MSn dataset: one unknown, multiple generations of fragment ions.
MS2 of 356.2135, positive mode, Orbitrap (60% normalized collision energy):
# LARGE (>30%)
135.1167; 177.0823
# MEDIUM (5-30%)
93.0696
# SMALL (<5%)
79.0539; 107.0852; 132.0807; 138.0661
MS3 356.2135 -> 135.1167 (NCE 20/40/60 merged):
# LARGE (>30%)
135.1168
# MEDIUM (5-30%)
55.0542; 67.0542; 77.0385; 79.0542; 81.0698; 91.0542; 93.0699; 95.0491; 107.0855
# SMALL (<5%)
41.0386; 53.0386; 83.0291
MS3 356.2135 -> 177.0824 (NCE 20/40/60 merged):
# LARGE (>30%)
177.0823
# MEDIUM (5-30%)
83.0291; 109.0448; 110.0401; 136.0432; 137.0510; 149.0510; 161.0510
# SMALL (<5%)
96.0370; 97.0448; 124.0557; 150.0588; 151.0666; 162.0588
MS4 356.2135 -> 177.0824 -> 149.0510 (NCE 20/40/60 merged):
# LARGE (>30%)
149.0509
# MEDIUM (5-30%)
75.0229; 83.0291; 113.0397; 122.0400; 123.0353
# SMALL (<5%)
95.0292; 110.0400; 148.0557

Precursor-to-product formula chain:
C21H27FN3O+ -(C11H12FN3O)-> C10H15+
C21H27FN3O+ -(C11H17NO)-> C10H10FN2+ -(C2H4)-> C8H6FN2+
ADDUCT: [M+H]+
FORMULA: C21H26FN3O
SMILES: Cn1c(CCNC(=O)C23CC4CC(CC(C4)C2)C3)nc2ccc(F)cc21
